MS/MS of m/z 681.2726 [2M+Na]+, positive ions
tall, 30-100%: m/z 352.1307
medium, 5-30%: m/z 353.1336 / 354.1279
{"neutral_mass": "329.1409", "formula": "C14H23N3O4S", "instrument": "Bruker timsTOF Pro 2", "collision_energy": "20 eV", "ccs": "276.4"}
